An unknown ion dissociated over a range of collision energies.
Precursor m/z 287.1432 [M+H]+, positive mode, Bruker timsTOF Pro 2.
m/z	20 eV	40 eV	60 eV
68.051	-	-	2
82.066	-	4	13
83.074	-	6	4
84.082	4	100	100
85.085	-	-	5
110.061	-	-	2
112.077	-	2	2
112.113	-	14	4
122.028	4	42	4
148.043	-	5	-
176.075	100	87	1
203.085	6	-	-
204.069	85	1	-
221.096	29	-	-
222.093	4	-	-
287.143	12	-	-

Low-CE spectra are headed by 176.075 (C7H14NO2S+); high-CE spectra are headed by 84.082 (C5H10N+).
1. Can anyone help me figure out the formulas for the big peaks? 221.096 C8H17N2O3S+, 204.069 C8H14NO3S+, 176.075 C7H14NO2S+, 122.028 C3H8NO2S+, 112.113 C7H14N+, 84.082 C5H10N+, 82.066 C5H8N+
2. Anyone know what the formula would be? C13H22N2O3S
3. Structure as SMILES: C#CC(C)(C)NC(=O)C1CCCN(S(=O)(=O)CC)C1
